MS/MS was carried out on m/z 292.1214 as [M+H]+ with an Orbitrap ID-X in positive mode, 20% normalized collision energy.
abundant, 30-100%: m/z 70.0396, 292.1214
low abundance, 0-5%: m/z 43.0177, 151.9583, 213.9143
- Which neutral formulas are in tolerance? C8H17F4N5S (+0.2 ppm), C15H18ClN3O (+1.0 ppm), C11H19FN3O3P (-2.3 ppm), C13H14FN5O2 (+3.3 ppm), C13H23ClNO2P (-4.7 ppm); 14 CHNOPSFCl formulas within 5 ppm
- Determine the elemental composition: C15H18ClN3O
- Which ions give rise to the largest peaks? 70.0396 C2H4N3+
- SMILES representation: CC(C)(C)C(O)C(=Cc1ccc(Cl)cc1)n1cncn1
- Substance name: Uniconazole
